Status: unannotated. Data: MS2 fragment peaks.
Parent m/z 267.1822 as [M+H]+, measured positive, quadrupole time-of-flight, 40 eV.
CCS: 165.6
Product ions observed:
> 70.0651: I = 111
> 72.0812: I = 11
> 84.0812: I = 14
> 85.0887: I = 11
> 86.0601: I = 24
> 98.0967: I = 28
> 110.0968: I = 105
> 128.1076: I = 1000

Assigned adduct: [M+H]+. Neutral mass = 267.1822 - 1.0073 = 266.1749 Da.
My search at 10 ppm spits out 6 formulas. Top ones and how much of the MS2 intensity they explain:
C10H23FN4O3 -1.9 ppm, 92%
C13H22N4O2 +2.4 ppm, 100%
C8H23ClN8 +5.6 ppm, 92%
C13H22N4O2 was retained as the molecular formula: +2.4 ppm, RDBE 5, best fragment agreement.
Main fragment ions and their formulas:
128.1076 C7H14NO+, loss of C6H9N3O
110.0968 C7H12N+, loss of C6H11N3O2
70.0651 C4H8N+, loss of C9H15N3O2
Q: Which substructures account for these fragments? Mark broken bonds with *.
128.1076 *CN1CC(C)OCC1C
Taken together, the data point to N-(1,3-dimethyl-1H-pyrazol-5-yl)-2-(2,5-dimethylmorpholin-4-yl)acetamide (C13H22N4O2; Cc1cc(NC(=O)CN2CC(C)OCC2C)n(C)n1).
